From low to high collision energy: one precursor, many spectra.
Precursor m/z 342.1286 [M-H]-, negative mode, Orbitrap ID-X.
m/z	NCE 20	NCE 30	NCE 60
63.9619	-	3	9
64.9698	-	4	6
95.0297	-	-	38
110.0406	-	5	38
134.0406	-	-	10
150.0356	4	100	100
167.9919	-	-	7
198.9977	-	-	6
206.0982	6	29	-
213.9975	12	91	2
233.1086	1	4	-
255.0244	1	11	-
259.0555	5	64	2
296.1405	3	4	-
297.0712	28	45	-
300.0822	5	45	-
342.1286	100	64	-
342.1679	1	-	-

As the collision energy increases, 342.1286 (C15H21FN3O3S-) gives way to 150.0356 (C8H5FNO-) as the dominant ion.
Question: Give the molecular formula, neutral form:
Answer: C15H22FN3O3S
Question: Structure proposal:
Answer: CC1CC(NS(=O)(=O)c2cc(F)ccc2NCC(=O)N(C)C)C1
